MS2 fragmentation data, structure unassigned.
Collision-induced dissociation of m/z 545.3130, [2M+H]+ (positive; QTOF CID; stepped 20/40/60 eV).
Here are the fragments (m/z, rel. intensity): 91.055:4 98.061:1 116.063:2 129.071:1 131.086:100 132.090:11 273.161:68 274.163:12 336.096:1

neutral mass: 272.1525
precursor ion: C32H41N4O4+
fragments: 273.161 C16H21N2O2+; 131.086 C10H11+; 91.055 C7H7+
diagnostic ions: 91.055 = benzyl/tropylium
formula: C16H20N2O2
name: (2R)-N-[(4-cyclopropylphenyl)methyl]-6-oxopiperidine-2-carboxamide
smiles: O=C1CCCC(C(=O)NCc2ccc(C3CC3)cc2)N1
